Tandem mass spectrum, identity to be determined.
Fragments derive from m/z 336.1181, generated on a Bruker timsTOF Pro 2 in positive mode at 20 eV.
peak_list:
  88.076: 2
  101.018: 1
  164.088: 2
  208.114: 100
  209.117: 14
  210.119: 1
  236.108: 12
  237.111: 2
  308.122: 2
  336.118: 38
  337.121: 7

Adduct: [M+H]+
Neutral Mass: 335.1104
Precursor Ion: C16H19FN3O2S+
Fragments: 236.108 C13H15FNO2+; 208.114 C12H15FNO+
Formula: C16H18FN3O2S
Rdbe: 9
Groups: amide, tertiary amine, benzene ring, morpholine, thiazole, aryl fluoride
Name: 2-[2-(4-fluorophenyl)morpholin-4-yl]-N-(1,3-thiazol-2-yl)propanamide
Smiles: CC(C(=O)Nc1nccs1)N1CCOC(c2ccc(F)cc2)C1
